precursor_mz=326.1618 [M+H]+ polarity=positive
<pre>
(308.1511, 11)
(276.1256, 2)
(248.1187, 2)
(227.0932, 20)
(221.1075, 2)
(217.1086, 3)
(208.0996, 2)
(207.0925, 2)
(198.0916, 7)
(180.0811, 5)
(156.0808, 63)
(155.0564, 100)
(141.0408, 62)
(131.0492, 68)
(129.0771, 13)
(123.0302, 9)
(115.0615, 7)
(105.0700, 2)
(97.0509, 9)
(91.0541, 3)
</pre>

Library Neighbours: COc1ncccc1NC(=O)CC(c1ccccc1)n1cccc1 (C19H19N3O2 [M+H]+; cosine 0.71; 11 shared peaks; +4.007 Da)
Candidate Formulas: C11H25Cl2N7 (-1.0 ppm), C9H21ClFN9O (+1.1 ppm), C17H19N5O2 (+2.0 ppm), C17H27NOS2 (+3.4 ppm), C9H23N7O4S (+4.0 ppm); 15 CHNOPSFCl formulas within 5 ppm
Formula: C17H19N5O2
Fragments: 308.1511 C17H18N5O+; 227.0932 C12H11N4O+; 156.0808 C11H10N+; 155.0564 C5H7N4O2+; 141.0408 C4H5N4O2+; 131.0492 C9H7O+; 129.0771 C4H9N4O+; 123.0302 C4H3N4O+
Smiles: COCc1nc(NC(=O)CC(c2ccccc2)n2cccc2)n[nH]1
Instrument: Orbitrap ID-X
Collision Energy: NCE 30%
